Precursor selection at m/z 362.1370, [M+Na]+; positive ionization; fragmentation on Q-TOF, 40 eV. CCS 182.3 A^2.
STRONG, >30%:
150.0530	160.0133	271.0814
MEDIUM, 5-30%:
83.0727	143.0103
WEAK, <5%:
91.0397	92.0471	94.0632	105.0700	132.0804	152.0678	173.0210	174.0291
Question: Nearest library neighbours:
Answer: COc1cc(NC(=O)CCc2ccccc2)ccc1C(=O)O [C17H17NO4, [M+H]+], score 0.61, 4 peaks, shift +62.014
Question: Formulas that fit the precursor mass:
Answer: C15H24F3NO2S (-0.6 ppm), C20H21NO4 (+2.1 ppm), C12H22F5NO4 (+2.6 ppm), C15H21F4NO3 (+6.0 ppm), C12H23ClF5N3 (-6.7 ppm); 46 CHNOPSFCl formulas within 10 ppm
Question: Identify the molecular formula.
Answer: C20H21NO4
Question: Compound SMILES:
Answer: O=C(OCC(=O)N1CCCC1)c1ccccc1OCc1ccccc1
